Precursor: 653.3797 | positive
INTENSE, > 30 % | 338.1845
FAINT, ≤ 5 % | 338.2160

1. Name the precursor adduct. [2M+Na]+
2. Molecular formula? C18H25N3O2
3. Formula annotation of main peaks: 338.1845 C18H25N3NaO2+
4. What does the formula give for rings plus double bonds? 8
5. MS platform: Bruker timsTOF Pro 2
6. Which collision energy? stepped 20/40/60 eV
7. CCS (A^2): 269.6
